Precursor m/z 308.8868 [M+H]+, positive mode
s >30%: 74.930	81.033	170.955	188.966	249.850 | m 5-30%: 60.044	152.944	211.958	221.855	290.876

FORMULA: C7H6Br2N2O2
PRECURSOR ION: C7H7Br2N2O2+
FRAGMENTS: 249.850 C5H2Br2NO+, 188.966 C5H6BrN2O+, 170.955 C5H4BrN2+
NP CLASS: Alkaloids / Histidine alkaloids
SMILES: C1(O)CNC(=O)c2cc(Br)c(Br)n21
NAME: 6,7-dibromo-4-hydroxy-1H,2H,3H,4H-pyrrolo[1,2-a]pyrazin-1-one
REPORTED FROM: Agelas dendromorpha, Agelas cervicornis
INSTRUMENT: Orbitrap ID-X
COLLISION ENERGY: 45% (normalized)
